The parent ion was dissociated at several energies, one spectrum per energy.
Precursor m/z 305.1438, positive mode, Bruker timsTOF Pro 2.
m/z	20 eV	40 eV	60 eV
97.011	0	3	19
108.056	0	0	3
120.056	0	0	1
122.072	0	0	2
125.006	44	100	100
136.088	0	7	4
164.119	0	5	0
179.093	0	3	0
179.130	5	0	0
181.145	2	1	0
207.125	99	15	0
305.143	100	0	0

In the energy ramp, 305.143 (C15H21N4OS+) starts as the base peak and 125.006 (C6H5OS+) ends as it.
1. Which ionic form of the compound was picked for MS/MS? [M+H]+
2. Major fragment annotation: 207.125 C10H15N4O+; 125.006 C6H5OS+; 97.011 C5H5S+
3. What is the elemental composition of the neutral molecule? C15H20N4OS
4. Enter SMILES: CCn1cnnc1C1CCN(C(=O)c2ccc(C)s2)CC1
